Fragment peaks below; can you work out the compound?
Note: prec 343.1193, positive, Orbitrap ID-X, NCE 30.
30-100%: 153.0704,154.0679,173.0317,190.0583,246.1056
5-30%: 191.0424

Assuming [M+Na]+, subtracting the adduct gives 343.1193 - 22.9892 = 320.1301 Da for the neutral.
Of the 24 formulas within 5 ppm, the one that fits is C15H20N4O2S (-1.9 ppm, RDBE 8).
Annotated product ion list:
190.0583 C7H9N3NaO2+, loss of C8H11NS
173.0317 C7H6N2NaO2+, loss of C8H14N2S
154.0679 C8H12NS+, loss of C7H8N3NaO2
The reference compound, CC(C)(NC(=O)c1nc(C)c(C)[nH]c1=O)c1nc(C)c(C)s1, has the formula C15H20N4O2S.
